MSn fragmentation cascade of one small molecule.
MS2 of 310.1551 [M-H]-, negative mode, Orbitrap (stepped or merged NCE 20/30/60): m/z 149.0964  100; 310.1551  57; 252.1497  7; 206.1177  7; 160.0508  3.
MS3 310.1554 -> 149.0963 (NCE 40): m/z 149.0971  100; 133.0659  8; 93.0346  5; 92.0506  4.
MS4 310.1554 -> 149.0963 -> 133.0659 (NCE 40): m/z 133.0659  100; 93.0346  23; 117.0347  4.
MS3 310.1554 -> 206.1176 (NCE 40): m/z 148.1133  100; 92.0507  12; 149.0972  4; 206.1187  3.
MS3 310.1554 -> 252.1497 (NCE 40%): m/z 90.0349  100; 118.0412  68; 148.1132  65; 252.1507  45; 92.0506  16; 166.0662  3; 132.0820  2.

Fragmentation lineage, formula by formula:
C18H20N3O2- -(C8H7N3O)-> C10H13O- -(CH4)-> C9H9O-
C18H20N3O2- -(C6H4N2)-> C12H16NO2-
C18H20N3O2- -(C2H2O2)-> C16H18N3-
- Anyone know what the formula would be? C18H21N3O2
- Report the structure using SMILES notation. CC(C)(C)c1ccccc1OCC(=O)NN=Cc1ccncc1
